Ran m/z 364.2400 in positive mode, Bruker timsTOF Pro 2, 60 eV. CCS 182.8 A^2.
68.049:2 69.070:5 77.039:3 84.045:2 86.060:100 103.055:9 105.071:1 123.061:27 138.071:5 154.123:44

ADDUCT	[M+H]+
FORMULA	C20H30FN3O2
FRAGMENTS	154.123 C9H16NO+; 123.061 C8H8F+; 103.055 C8H7+; 86.060 C4H8NO+; 69.070 C5H9+
SMILES	CN(C)Cc1cc(CNC(=O)C2COCCN2C2CCCC2)ccc1F
